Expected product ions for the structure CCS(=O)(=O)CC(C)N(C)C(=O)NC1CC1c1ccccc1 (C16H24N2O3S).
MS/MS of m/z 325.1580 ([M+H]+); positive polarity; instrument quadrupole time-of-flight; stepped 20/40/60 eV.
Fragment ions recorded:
mz = 72.081; 77.006; 79.022; 81.001; 91.055; 109.032; 115.055; 117.071; 135.048; 166.090; 192.070; 325.159
I(rel) = 2; 11; 14; 4; 2; 9; 3; 6; 100; 90; 47; 5
assignment = C4H10N+; C2H5OS+; C2H7OS+; CH5O2S+; C7H7+; C3H9O2S+; C9H7+; C9H9+; C5H11O2S+; C6H16NO2S+; C7H14NO3S+; C16H25N2O3S+
